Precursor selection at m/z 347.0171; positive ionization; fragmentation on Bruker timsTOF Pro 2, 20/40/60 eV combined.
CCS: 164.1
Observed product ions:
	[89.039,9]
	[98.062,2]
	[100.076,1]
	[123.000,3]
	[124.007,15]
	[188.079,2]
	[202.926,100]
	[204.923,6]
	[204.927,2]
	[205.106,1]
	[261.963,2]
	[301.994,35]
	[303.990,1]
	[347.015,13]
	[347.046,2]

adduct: [M+H]+
formula: C13H16BrClN2O2
groups: amide; tertiary amine; benzene ring; morpholine; aryl chloride; aryl bromide
smiles: CC1OCCN(Cc2ccc(Cl)cc2Br)C1C(N)=O
